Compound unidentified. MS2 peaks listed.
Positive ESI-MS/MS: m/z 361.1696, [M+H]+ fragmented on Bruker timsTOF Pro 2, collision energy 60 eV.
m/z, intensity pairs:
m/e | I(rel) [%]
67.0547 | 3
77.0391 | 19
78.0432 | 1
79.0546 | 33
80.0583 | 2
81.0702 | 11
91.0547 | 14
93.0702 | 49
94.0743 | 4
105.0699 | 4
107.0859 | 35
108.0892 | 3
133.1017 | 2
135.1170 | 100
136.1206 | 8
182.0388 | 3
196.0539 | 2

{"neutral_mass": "360.1620", "formula": "C18H24N4O2S", "rdbe": "9", "smiles": "O=C(Cc1csc(N2CCNC2=O)n1)NC12CC3CC(CC(C3)C1)C2", "name": "N-(adamantan-1-yl)-2-[2-(2-oxoimidazolidin-1-yl)-1,3-thiazol-4-yl]acetamide"}
